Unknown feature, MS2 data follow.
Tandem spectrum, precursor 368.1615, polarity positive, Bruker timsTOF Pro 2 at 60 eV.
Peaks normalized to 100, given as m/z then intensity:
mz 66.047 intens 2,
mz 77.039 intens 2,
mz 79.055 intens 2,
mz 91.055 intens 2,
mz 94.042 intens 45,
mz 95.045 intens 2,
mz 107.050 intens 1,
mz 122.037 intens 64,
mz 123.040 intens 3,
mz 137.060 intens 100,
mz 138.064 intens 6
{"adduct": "[M+H]+", "formula": "C20H21N3O4", "smiles": "COc1ccc(CN2CCOC(c3noc(-c4ccccc4)n3)C2)cc1O"}
